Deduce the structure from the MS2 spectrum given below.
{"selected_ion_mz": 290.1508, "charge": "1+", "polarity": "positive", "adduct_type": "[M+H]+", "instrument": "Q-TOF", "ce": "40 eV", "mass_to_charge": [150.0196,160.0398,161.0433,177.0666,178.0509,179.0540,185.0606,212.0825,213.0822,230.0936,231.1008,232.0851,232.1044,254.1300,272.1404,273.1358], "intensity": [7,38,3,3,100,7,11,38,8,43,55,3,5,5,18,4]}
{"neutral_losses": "H2O (water) to 272.1404", "formula": "C15H19N3O3", "smiles": "o1cc(C(=O)N2CC3CCC3(N)C2)c2c1CCCNC2=O"}
